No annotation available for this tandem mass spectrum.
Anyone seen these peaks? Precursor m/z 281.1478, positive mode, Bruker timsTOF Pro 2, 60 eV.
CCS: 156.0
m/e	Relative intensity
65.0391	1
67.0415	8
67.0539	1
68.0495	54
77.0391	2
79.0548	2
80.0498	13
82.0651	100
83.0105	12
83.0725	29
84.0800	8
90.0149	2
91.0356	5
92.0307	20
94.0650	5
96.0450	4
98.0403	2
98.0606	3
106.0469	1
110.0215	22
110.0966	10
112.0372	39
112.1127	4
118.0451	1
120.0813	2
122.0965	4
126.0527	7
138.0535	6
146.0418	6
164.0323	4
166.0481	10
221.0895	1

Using [M+H]+, the arithmetic 281.1478 - 1.0073 gives 280.1405 Da for M.
10 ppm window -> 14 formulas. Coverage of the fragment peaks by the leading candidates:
C12H19F3N2O2 +2.4 ppm, 99%
C8H21N6O3P -2.7 ppm, 86%
C10H16N8O2 +3.2 ppm, 92%
C9H21ClN6O2 -3.3 ppm, 79%
C12H22F2N2OS -5.6 ppm, 93%
m/z 83.0105 fits C2H2F3+ from C12H19F3N2O2 but has no sub-formula in C12H22F2N2OS.
C12H19F3N2O2 accounts for the largest share of fragment intensity and is selected (+2.4 ppm, RDBE 3).
Going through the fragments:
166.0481 C6H7F3NO+, loss of C6H13NO
112.0372 C3H5F3N+, loss of C9H15NO2
110.0215 C3H3F3N+, loss of C9H17NO2
92.0307 C3H4F2N+, loss of C9H16FNO2
83.0725 C5H9N+, loss of C7H11F3NO2
83.0105 C2H2F3+, loss of C10H18N2O2
82.0651 C5H8N+, loss of C7H12F3NO2
80.0498 C5H6N+, loss of C7H14F3NO2
68.0495 C4H6N+, loss of C8H14F3NO2
The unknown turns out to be 3-(3-methoxypiperidin-1-yl)-1-(2,2,2-trifluoroethyl)pyrrolidin-2-one; its formula is C12H19F3N2O2 and its SMILES is COC1CCCN(C2CCN(CC(F)(F)F)C2=O)C1.
